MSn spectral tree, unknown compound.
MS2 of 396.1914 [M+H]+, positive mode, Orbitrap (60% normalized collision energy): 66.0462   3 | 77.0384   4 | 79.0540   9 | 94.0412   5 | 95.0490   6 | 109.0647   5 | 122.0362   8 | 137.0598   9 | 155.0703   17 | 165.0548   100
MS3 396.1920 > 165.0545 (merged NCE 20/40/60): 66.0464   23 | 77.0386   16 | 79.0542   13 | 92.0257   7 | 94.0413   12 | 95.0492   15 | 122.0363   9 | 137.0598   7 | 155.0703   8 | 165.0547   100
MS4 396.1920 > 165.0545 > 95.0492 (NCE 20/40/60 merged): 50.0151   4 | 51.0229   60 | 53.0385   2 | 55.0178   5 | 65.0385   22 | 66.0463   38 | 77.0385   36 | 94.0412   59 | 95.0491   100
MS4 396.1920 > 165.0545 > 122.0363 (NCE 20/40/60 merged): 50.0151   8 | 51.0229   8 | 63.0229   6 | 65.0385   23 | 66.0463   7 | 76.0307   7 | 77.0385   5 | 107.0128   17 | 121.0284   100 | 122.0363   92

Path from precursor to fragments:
C22H26N3O4+ -(C13H17N3O)-> C9H9O3+ -(C3H2O2)-> C6H7O+
C22H26N3O4+ -(C13H17N3O)-> C9H9O3+ -(C2H3O)-> C7H6O2+
Suggest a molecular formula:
C22H25N3O4
What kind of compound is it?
Diazinanes / Piperazines
Molecular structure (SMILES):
COc1ccc(C(=O)N2CCN(c3ccc4c(c3)CCC(=O)N4)CC2)cc1OC
Identify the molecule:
vesnarinone
